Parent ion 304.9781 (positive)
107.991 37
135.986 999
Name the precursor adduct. [M+H]+. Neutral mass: 303.9700. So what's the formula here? C9H3F3N4OS2. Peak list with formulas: 135.986 C6H2NOS+, 107.991 C5H2NS+. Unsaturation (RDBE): 9. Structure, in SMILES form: N#Cc1ccsc1C(=O)Nc1nnc(C(F)(F)F)s1. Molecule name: 3-cyano-N-[5-(trifluoromethyl)-1,3,4-thiadiazol-2-yl]thiophene-2-carboxamide. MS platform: Bruker timsTOF Pro 2. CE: 40 eV. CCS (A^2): 156.2.
